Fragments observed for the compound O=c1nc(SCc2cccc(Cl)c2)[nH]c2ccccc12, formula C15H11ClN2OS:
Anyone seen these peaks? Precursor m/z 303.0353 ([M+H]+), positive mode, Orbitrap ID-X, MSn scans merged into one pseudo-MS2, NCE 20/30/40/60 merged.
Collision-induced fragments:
mz <- c(63.0228, 65.0385, 72.9838, 89.0385, 90.0463, 98.9995, 125.0151, 303.0355)
intensity <- c(15, 3, 10, 31, 15, 18, 100, 8)
ion <- c(NA, NA, NA, "C7H5+", "C7H6+", NA, "C7H6Cl+", "C15H12ClN2OS+")
